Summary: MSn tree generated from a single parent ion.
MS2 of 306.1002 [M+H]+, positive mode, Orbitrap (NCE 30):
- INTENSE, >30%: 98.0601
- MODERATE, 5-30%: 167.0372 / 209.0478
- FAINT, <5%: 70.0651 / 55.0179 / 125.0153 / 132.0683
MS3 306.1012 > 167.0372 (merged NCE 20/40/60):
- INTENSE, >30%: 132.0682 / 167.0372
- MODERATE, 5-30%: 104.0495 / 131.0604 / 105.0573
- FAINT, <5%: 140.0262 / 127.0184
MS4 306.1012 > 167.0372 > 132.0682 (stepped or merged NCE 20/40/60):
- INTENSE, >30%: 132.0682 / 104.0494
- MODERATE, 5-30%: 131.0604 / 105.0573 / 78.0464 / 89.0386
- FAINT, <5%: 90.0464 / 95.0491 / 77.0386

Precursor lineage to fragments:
C15H17ClN3O2+ -(C7H9NO2)-> C8H8ClN2+ -(Cl)-> C8H8N2+
FORMULA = C15H16ClN3O2
SMILES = O=C1CCCC(Cc2nc(Cc3cccc(Cl)c3)no2)N1
